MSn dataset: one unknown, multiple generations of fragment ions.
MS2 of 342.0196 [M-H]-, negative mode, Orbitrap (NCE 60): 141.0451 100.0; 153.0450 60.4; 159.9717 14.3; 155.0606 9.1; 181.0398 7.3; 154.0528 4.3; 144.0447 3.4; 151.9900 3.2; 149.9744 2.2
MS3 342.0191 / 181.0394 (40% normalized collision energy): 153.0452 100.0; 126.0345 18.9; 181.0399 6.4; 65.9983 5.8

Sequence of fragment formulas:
C17H10Cl2N3O-, minus C6H5Cl2N gives C11H5N2O-
- Which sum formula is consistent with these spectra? C17H11Cl2N3O
- Top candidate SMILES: N#Cc1cn(CC(=O)Nc2cccc(Cl)c2Cl)c2ccccc12
